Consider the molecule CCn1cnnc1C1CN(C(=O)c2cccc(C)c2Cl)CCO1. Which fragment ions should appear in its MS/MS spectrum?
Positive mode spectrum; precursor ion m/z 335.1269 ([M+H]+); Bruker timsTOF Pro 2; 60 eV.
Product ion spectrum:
ProductMz | abundance
89.0391 | 0.19
99.0002 | 0.11
125.0158 | 1.00
153.0109 | 0.54
Ion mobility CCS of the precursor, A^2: 171.0
